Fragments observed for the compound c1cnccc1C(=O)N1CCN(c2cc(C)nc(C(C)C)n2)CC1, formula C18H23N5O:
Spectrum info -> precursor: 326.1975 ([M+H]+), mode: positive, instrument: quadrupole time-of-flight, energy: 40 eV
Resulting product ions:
+++ (> 30 %): 106.0293 [C6H4NO+], 175.0870 [C10H11N2O+], 326.1983 [C18H24N5O+]
++ (5–30 %): 78.0345 [C5H4N+], 153.1028, 178.1344 [C10H16N3+], 310.1676 [C17H20N5O+]
+ (≤ 5 %): 70.0659 [C4H8N+], 164.1182 [C9H14N3+], 174.1030 [C10H12N3+], 205.1459 [C11H17N4+]
Collision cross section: 187.6
